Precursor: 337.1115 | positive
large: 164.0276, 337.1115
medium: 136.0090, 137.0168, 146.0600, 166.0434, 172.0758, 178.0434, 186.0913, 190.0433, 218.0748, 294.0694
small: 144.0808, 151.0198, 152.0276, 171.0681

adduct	[M+H]+
formula	C18H16N4OS
smiles	c1ccc2oc(C3CCCN(c4nc5cnccc5s4)C3)nc2c1
instrument	Orbitrap ID-X
collision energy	NCE 60%
